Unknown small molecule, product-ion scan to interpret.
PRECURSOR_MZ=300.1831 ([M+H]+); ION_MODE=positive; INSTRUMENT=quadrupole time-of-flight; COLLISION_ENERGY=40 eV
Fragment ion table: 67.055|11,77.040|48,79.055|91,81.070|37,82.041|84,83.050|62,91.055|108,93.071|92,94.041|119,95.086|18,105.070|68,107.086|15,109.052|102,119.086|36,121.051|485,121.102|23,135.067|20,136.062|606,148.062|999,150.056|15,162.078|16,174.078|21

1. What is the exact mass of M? 299.1746
2. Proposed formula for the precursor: C16H22N5O+
3. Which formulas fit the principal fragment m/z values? 148.062 C6H6N5+; 136.062 C5H6N5+; 121.051 C5H5N4+; 93.071 C7H9+; 91.055 C7H7+
4. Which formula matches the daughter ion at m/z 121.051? C5H5N4+
5. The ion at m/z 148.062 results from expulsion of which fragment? C10H16O
6. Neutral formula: C16H21N5O
7. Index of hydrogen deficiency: 9
8. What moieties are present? aniline nitrogen
9. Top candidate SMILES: C1(C2CCOCC2)N(c2nccn3cnnc23)CC12CCC2
